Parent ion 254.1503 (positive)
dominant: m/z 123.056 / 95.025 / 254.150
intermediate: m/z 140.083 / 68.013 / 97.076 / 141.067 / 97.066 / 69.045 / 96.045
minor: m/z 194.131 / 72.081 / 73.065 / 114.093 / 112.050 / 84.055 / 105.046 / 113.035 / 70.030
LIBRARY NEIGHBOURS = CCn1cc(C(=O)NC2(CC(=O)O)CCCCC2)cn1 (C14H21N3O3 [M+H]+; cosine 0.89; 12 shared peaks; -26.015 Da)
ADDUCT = [M+H]+
CANDIDATE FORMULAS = C12H19N3O3 (+1.5 ppm), C11H24ClNO3 (-5.7 ppm), C12H22ClF2N (+8.5 ppm); 9 CHNOPSFCl formulas within 10 ppm
FORMULA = C12H19N3O3
GROUPS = carboxylic acid; amide; pyrazole
NAME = 3-[(1-ethyl-1H-pyrazol-4-yl)formamido]-3-methylpentanoic acid
SMILES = C(C(=O)O)C(C)(CC)NC(=O)c1cnn(CC)c1
INSTRUMENT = Bruker timsTOF Pro 2
COLLISION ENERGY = stepped 20/40/60 eV
CCS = 163.6
